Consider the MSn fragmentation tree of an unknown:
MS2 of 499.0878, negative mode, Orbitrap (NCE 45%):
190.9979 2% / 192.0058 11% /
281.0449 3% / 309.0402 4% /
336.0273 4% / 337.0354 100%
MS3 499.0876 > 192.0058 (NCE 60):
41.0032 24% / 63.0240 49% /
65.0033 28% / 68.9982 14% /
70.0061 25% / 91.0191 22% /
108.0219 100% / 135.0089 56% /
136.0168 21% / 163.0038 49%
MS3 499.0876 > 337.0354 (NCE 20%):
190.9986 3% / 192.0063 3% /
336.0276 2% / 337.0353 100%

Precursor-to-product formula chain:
C24H19O12- -(C15H15O7)-> C9H4O5-
C24H19O12- -(C6H10O5)-> C18H9O7-
ADDUCT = [M-H]-
FORMULA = C24H20O12
CLASS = Phenylpropanoids and polyketides > Coumarins and derivatives
NAME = demethyldaphnoretin-7-O-glucoside
SMILES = O=c1ccc2ccc(Oc3cc4cc(O)c(OC5OC(CO)C(O)C(O)C5O)cc4oc3=O)cc2o1
REPORTED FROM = Daphne oleoides
